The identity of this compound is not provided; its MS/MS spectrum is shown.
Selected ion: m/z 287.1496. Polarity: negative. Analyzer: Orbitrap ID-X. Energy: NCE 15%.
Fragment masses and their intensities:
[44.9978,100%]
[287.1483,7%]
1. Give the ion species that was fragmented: [M+HCOO]-
2. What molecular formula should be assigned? C13H22O4
3. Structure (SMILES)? CC(=O)C=CC1(O)C(C)(C)CC(O)CC1(C)O
